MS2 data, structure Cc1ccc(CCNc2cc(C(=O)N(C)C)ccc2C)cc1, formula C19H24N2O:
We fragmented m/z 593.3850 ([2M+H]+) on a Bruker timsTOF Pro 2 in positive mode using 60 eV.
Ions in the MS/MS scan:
tall [over 30%]: m/z 72.0447 [C3H6NO+]; 119.0863 [C9H11+]; 252.1379 [C17H18NO+]
medium [5 to 30%]: m/z 117.0697 [C9H9+]; 179.1187 [C10H15N2O+]; 191.1184 [C11H15N2O+]; 198.1282; 209.1192 [C15H15N+]; 224.1442 [C16H18N+]; 297.1964 [C19H25N2O+]
short [up to 5%]: m/z 91.0538 [C7H7+]; 134.0589 [C8H8NO+]
